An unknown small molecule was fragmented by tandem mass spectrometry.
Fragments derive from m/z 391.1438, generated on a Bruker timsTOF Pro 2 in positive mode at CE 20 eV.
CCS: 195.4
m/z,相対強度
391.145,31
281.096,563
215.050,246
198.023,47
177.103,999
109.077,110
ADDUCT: [M+H]+
NEUTRAL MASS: 390.1362
PRECURSOR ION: C18H23N4O4S+
FRAGMENTS: 281.096 C13H17N2O3S+; 177.103 C10H13N2O+; 109.077 C6H9N2+
FORMULA: C18H22N4O4S
RDBE: 10
GROUPS: amide; sulfonamide; benzene ring
SMILES: CNC(=O)c1ccc(S(=O)(=O)NC2(c3noc(C4CC4)n3)CCCC2)cc1
